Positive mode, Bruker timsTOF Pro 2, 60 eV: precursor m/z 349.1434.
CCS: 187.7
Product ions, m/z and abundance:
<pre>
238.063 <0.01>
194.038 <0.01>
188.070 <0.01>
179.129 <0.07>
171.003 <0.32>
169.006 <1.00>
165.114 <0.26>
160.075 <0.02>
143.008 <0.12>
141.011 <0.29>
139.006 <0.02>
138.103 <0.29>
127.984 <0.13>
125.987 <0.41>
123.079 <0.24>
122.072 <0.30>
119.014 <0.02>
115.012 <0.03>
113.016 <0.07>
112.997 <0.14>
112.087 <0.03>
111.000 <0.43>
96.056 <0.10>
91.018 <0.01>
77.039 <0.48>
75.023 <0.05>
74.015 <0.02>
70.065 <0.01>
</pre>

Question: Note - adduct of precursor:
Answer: [M+H]+
Question: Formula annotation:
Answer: C17H21ClN4O2
Question: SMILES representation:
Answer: COc1ccc(C(=O)N2CCn3c(C(C)C)nnc3C2C)cc1Cl
